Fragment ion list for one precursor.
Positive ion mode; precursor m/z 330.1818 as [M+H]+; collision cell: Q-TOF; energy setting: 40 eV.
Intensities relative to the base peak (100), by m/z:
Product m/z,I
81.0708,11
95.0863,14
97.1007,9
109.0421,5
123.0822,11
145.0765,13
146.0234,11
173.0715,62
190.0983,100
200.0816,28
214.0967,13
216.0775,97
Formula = C18H23N3O3
Smiles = Cc1c[nH]c(=O)n1-c1cccc(NC(=O)CC2(O)CCCCC2)c1
